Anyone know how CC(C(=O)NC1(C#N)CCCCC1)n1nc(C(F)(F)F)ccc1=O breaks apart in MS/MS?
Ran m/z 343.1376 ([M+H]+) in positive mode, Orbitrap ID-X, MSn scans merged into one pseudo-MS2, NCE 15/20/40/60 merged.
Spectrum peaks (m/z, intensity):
strong (>30%): 165.027 191.043 219.037
medium (5-30%): 69.013 97.008 98.096 145.021
weak (<5%): 68.995 75.004 117.015 123.005 123.035 148.076 150.016 171.036
